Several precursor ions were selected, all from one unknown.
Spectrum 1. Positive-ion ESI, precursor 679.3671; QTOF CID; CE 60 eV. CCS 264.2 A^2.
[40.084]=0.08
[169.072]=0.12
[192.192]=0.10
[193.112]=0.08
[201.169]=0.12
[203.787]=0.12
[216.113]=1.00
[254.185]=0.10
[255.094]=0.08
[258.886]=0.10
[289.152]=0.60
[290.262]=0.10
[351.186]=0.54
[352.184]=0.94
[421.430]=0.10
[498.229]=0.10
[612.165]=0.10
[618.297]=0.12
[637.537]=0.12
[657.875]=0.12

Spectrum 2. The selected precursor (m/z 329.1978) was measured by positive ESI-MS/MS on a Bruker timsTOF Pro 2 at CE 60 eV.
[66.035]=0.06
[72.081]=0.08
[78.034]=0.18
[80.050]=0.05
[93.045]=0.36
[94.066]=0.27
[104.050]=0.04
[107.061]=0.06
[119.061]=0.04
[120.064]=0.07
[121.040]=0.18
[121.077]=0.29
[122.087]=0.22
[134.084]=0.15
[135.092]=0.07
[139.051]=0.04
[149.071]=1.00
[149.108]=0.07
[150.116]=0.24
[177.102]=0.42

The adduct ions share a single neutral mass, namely 328.1889 from 679.3671 as [2M+Na]+, 328.1905 from 329.1978 as [M+H]+.
Top-ranked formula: C18H24N4O2
Note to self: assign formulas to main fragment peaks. from the [M+H]+ precursor, 177.102 C10H13N2O+, 149.071 C8H9N2O+, 121.077 C7H9N2+, 94.066 C6H8N+, 93.045 C5H5N2+
Can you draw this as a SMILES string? CCN(CC)c1ccc(C(=O)N2CCCC2c2cc(C)no2)cn1
